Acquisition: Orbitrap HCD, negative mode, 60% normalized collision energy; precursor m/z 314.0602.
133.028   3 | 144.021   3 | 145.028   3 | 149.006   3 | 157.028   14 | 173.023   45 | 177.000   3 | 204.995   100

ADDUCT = [M-H]-
FORMULA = C15H13N3O3S
CLASS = Organoheterocyclic compounds / Benzimidazoles
GROUPS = methoxy, carbamate, benzene ring, imidazole
SMILES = COC(=O)Nc1nc2ccc([S+]([O-])c3ccccc3)cc2[nH]1
